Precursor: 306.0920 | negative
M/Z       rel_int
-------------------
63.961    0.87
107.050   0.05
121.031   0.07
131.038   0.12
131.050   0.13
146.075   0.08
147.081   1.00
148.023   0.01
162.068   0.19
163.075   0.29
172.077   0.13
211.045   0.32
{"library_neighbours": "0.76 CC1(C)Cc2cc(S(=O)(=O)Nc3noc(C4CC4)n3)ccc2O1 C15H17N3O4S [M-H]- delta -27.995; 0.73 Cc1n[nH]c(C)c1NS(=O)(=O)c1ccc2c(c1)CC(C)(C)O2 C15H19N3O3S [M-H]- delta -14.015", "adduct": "[M-H]-", "formula": "C14H17N3O3S", "fragments": "211.045 C10H11O3S-, 147.081 C10H11O-, 63.961 O2S-", "groups": "sulfonamide, benzene ring, pyrazole", "smiles": "Cc1n[nH]cc1NS(=O)(=O)c1ccc2c(c1)CC(C)(C)O2", "instrument": "Bruker timsTOF Pro 2", "collision_energy": "60 eV", "ccs": "176.4"}
